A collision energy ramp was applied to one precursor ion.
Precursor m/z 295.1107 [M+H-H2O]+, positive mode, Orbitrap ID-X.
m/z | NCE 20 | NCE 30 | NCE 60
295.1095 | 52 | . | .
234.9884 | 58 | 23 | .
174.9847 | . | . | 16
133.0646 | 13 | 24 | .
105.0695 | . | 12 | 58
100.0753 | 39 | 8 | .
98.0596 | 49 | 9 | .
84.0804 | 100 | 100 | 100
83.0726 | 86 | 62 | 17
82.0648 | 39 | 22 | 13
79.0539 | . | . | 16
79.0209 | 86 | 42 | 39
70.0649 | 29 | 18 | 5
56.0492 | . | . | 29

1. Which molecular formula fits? C14H20N2O4S
2. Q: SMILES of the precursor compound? O=C(O)c1cccc(CCNS(=O)(=O)N2CCCCC2)c1
